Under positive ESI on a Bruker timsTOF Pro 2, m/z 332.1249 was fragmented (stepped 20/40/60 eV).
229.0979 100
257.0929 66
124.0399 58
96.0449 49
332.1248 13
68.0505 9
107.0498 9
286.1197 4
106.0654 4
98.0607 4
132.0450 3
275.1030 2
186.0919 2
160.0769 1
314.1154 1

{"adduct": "[M+H]+", "candidate_formulas": "C16H17N3O5 (+2.4 ppm), C15H22ClNO5 (-3.1 ppm), C14H22FN3OS2 (-3.7 ppm), C13H21N3O5S (-7.8 ppm); 57 CHNOPSFCl formulas within 10 ppm", "formula": "C16H17N3O5", "precursor_ion": "C16H18N3O5+", "fragments": "257.0929 C14H13N2O3+; 229.0979 C13H13N2O2+; 124.0399 C6H6NO2+; 96.0449 C5H6NO+; 68.0505 C4H6N+", "smiles": "Cc1nc(C)c(C(=O)Nc2ccc(CC(=O)NCC(=O)O)cc2)o1"}
